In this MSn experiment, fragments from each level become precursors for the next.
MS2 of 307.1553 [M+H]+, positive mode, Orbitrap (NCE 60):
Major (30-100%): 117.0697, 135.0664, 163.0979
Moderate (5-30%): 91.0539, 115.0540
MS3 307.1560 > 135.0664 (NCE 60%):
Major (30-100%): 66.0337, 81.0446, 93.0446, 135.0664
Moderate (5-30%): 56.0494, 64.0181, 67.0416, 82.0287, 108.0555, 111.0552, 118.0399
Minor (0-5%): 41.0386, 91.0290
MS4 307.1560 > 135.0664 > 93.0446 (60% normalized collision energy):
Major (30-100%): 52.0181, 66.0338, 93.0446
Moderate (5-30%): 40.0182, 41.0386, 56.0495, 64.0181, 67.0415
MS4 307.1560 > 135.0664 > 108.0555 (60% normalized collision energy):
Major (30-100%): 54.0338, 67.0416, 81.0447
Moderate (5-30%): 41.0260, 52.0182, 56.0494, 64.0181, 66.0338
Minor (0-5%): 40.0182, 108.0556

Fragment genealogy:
C18H19N4O+ -(C12H12O)-> C6H7N4+ -(CH2N2)-> C5H5N2+
C18H19N4O+ -(C12H12O)-> C6H7N4+ -(CHN)-> C5H6N3+
{"formula": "C18H18N4O", "smiles": "CCn1c(NC(=O)C2Cc3ccccc3C2)nc2cccnc21"}
